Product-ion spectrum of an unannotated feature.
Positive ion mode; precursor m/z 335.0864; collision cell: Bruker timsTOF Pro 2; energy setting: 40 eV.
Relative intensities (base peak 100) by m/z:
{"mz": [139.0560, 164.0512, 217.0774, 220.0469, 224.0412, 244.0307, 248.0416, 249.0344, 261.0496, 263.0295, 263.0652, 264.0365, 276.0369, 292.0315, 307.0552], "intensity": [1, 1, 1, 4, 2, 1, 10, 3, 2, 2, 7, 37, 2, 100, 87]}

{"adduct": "[M+H]+", "formula": "C16H15FN2O3S", "smiles": "CCOC(=O)c1sc2nc(-c3ccc(OC)c(F)c3)cn2c1C"}
